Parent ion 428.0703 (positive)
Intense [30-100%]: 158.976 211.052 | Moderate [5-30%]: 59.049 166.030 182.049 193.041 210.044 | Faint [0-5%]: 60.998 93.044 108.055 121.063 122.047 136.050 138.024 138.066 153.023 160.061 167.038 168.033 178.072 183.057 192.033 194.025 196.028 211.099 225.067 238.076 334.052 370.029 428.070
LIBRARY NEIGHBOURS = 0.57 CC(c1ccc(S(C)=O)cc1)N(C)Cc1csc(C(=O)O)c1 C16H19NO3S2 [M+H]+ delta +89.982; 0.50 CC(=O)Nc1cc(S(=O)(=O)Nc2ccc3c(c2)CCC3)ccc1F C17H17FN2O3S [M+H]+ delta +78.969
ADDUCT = [M+H]+
NEUTRAL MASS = 427.0637
CANDIDATE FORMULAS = C11H20ClF2N3O8S (+0.6 ppm), C23H11ClFN5O (-1.4 ppm), C17H19Cl2N5O2S (-1.5 ppm); 134 CHNOPSFCl formulas within 5 ppm
FORMULA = C17H19Cl2N5O2S
FRAGMENTS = 334.052 C14H13ClN5OS+, 210.044 C7H8N5OS+, 192.033 C7H6N5S+, 182.049 C6H8N5S+, 158.976 C7H5Cl2+, 59.049 C3H7O+
SMILES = COCCn1c(SCc2ccc(Cl)cc2Cl)nnc1-c1cn(C)nc1OC
INSTRUMENT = Orbitrap ID-X
COLLISION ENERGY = NCE 45
